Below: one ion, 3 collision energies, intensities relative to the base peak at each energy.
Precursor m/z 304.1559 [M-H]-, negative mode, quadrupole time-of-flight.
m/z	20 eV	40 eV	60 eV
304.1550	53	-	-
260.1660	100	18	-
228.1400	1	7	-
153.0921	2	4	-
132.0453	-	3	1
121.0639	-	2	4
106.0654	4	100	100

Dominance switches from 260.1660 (C16H22NO2-) to 106.0654 (C7H8N-) across the collision energy range.
Q: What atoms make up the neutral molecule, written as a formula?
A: C17H23NO4
Q: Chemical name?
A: 4-[2-(3-methoxycyclohexyl)acetamido]-2-methylbenzoic acid
Q: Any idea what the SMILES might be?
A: COC1CCCC(CC(=O)Nc2ccc(C(=O)O)c(C)c2)C1
